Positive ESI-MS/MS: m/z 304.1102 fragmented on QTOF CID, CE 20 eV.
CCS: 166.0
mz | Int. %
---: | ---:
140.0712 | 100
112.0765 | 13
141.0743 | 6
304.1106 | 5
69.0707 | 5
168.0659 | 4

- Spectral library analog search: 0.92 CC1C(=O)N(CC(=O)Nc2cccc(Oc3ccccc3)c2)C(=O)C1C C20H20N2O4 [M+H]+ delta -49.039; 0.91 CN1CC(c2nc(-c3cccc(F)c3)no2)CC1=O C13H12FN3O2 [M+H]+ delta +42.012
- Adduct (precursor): [M+H]+
- Possible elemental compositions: C17H18ClNO2 (+1.0 ppm), C15H14FN3O3 (+3.3 ppm), C9H15FN7O2P (+6.7 ppm), C12H18FN3O3S (-7.8 ppm), C20H14FNO (-10.0 ppm); 48 CHNOPSFCl formulas within 10 ppm
- Composition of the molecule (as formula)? C15H14FN3O3
- Major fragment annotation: 140.0712 C7H10NO2+; 112.0765 C6H10NO+; 69.0707 C5H9+
- What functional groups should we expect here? imide, benzene ring, aryl fluoride
- Suggested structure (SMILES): CC1C(=O)N(Cc2nc(-c3ccccc3F)no2)C(=O)C1C
